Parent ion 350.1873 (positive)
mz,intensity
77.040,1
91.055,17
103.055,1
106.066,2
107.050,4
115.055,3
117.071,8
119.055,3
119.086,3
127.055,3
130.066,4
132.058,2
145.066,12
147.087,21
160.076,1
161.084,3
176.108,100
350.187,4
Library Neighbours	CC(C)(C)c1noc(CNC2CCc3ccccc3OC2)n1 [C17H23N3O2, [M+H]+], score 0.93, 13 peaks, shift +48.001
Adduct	[M+H]+
Candidate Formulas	C21H23N3O2 (+2.9 ppm), C13H27F4N3OS (-3.1 ppm), C13H28ClN7S (-4.4 ppm), C12H26F3N3O5 (-7.0 ppm), C18H24F5N (-8.2 ppm); 38 CHNOPSFCl formulas within 10 ppm
Formula	C21H23N3O2
Fragments	176.108 C11H14NO+, 145.066 C10H9O+, 130.066 C9H8N+, 127.055 C10H7+, 119.086 C9H11+, 117.071 C9H9+, 107.050 C7H7O+, 91.055 C7H7+
Diagnostic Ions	91.055 = benzyl/tropylium
Smiles	c1ccccc1CCc1noc(CNC2CCc3ccccc3OC2)n1
Instrument	Bruker timsTOF Pro 2
Collision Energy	stepped 20/40/60 eV
Ccs	182.3
